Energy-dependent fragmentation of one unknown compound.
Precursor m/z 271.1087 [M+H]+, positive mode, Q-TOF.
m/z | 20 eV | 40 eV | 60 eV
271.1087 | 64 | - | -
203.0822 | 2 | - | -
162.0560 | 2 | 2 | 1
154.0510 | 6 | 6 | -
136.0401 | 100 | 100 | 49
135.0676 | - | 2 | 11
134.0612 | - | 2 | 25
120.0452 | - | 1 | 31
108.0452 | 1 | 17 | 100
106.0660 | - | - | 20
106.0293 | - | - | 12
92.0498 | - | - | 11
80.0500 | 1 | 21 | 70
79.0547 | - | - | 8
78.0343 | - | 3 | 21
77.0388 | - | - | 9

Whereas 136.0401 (C7H6NO2+) is the most intense fragment under gentle conditions, 108.0452 (C6H6NO+) prevails under harsh ones.
Main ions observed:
136.0401 C7H6NO2+, 134.0612 C8H8NO+, 120.0452 C7H6NO+, 108.0452 C6H6NO+, 106.0660 C7H8N+, 106.0293 C6H4NO+, 92.0498 C6H6N+, 80.0500 C5H6N+
What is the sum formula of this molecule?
C15H14N2O3
Deduced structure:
O=C(c1coc(C2CC2)n1)N1CCOc2ccccc21
